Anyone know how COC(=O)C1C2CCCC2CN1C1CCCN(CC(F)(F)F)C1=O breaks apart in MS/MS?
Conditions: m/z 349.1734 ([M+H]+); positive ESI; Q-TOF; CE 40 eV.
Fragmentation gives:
# s, >30%
289.153
# m, 5-30%
109.088 152.068
# w, <5%
110.096 222.149 261.158
